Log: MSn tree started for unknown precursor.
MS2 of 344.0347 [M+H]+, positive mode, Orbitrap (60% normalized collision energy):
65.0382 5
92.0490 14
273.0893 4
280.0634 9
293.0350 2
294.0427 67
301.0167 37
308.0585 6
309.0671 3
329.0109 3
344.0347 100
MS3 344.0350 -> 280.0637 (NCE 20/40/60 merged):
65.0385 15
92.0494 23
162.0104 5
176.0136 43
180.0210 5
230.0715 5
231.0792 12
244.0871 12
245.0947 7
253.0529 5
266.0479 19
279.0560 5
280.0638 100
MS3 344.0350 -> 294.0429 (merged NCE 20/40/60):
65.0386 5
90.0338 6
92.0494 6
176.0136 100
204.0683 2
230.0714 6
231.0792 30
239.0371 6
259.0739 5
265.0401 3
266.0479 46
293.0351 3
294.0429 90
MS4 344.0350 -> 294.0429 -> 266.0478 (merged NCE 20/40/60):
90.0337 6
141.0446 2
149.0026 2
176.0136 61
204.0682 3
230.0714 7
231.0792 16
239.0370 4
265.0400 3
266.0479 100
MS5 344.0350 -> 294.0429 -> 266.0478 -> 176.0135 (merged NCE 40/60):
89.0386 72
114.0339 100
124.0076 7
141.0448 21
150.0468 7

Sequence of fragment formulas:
C17H12Cl2N3O+ -(CHClO)-> C16H11ClN3+
C17H12Cl2N3O+ -(CH3Cl)-> C16H9ClN3O+ -(CO)-> C15H9ClN3+
Formula: C17H11Cl2N3O
Smiles: Cn1c(=O)c(-c2nc3ccccc3[nH]2)c(Cl)c2cc(Cl)ccc21
